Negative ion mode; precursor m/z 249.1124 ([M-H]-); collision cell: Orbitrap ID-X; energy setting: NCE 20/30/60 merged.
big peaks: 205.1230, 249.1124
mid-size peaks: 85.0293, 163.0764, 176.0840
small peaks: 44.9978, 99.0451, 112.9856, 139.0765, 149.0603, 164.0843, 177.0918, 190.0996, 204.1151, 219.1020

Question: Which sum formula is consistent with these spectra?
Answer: C14H18O4
Question: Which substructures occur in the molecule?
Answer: carboxylic acid; phenol; benzene ring
Question: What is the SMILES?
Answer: Cc1c(C)c2c(c(C)c1O)CCC(C)(C(=O)O)O2
Question: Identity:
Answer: Trolox
